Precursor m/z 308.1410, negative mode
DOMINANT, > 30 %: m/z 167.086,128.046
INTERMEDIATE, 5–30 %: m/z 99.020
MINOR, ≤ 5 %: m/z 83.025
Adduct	[M-H]-
Neutral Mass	309.1477
Formula	C18H19N3O2
Rdbe	11
Smiles	O=C1NCC(C(=O)NCC(c2ccccc2)c2ccccc2)N1
Name	N-(2,2-diphenylethyl)-2-oxoimidazolidine-4-carboxamide
Instrument	Bruker timsTOF Pro 2
Collision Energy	20 eV
Ccs	178.4
